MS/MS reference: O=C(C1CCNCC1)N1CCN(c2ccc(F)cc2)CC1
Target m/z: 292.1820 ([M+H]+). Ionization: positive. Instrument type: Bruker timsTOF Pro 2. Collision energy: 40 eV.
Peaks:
BEGIN PEAKS
* 77.039	3 C6H5+
* 84.081	69 C5H10N+
* 94.065	25 C6H8N+
* 112.076	100 C6H10NO+
* 136.056	2 C8H7FN+
* 138.072	34 C8H9FN+
* 164.087	3 C10H11FN+
* 179.098	5 C10H12FN2+
* 181.114	72 C10H14FN2+
END PEAKS
CCS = 176.0
